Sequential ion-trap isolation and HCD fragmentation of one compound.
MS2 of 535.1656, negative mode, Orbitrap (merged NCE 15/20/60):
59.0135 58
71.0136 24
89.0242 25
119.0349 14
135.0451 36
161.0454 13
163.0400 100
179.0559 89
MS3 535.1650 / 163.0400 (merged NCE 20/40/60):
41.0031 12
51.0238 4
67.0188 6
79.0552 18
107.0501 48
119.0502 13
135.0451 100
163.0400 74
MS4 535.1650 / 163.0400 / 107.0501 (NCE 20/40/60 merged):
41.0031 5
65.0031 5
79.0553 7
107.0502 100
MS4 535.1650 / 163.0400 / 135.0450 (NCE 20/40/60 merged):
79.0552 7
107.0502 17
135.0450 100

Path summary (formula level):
C22H31O15-, minus C13H24O12 gives C9H7O3-, minus C2O2 gives C7H7O-
C22H31O15-, minus C13H24O12 gives C9H7O3-, minus CO gives C8H7O2-
1. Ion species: [M+HCOO]-
2. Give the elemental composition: C21H30O13
3. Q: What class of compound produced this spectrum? Lipids and lipid-like molecules > Prenol lipids > Terpene glycosides
4. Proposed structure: CC1=CC(=O)C2(OC3OC(C)C(O)C(O)C3O)C=COC(OC3OC(CO)C(O)C(O)C3O)C12
5. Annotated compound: Teucardoside
